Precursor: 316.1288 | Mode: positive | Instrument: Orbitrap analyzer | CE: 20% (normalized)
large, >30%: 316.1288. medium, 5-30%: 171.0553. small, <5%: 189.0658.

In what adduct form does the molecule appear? [M+H]+. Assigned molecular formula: C16H17N3O4. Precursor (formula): C16H18N3O4+. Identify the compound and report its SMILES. O=C(O)CC1CN(C(=O)c2cncn2-c2ccccc2)CCO1.
